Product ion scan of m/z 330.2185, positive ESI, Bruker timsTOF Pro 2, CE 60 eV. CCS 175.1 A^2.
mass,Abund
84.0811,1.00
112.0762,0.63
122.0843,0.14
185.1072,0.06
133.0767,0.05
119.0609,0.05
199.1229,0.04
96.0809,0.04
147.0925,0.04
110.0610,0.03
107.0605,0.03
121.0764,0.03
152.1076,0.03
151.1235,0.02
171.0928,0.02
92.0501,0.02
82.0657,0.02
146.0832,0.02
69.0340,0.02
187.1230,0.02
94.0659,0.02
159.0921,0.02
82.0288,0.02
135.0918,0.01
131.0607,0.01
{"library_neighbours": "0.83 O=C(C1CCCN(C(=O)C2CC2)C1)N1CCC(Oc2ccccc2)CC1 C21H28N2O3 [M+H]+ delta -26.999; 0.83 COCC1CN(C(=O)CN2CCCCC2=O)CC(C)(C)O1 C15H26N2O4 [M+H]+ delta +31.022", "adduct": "[M+H]+", "neutral_mass": "329.2103", "formula": "C19H27N3O2", "precursor_ion": "C19H28N3O2+", "smiles": "CCN(C)c1ccccc1NC(=O)C1CCCN(C(=O)C2CC2)C1"}
